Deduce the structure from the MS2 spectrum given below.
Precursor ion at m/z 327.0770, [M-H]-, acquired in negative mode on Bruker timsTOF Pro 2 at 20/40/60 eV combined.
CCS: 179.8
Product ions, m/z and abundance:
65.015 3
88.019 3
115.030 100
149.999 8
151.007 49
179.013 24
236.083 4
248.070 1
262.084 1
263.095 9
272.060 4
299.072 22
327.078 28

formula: C15H13ClN6O
smiles: c1cc(-n2cnnn2)cc(Cl)c1C(=O)Nc1ccc(C)nc1C
